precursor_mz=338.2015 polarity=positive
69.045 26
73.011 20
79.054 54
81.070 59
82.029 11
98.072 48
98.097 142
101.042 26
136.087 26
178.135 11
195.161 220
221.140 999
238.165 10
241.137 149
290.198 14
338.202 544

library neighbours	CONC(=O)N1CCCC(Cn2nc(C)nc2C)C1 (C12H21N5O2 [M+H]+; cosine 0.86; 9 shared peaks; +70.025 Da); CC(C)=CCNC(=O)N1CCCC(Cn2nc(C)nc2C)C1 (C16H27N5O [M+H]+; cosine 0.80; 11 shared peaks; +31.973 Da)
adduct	[M+H]+
candidate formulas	C16H27N5OS (+1.8 ppm), C11H22F3N9 (-2.4 ppm), C15H32ClN3OS (-3.7 ppm); 23 CHNOPSFCl formulas within 10 ppm
formula	C16H27N5OS
precursor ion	C16H28N5OS+
smiles	CSC1(CNC(=O)N2CCCC(Cn3nc(C)nc3C)C2)CC1
instrument	Bruker timsTOF Pro 2
collision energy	stepped 20/40/60 eV
ccs	180.4
